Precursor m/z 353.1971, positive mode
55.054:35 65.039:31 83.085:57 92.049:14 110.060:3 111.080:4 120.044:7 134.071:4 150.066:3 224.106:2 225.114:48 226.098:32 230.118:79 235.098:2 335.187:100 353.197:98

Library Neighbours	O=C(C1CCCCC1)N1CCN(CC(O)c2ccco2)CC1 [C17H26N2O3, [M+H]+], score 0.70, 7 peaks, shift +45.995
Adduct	[M+H]+
Formula	C20H24N4O2
Fragments	335.187 C20H23N4O+, 230.118 C14H16NO2+, 225.114 C13H13N4+, 83.085 C6H11+, 55.054 C4H7+
Smiles	O=C(Nc1cc2n(n1)CCC2)c1cccc(NC(=O)C2CCCCC2)c1
Instrument	Orbitrap ID-X, MSn scans merged into one pseudo-MS2
Collision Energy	stepped or merged NCE 20/40/45/60
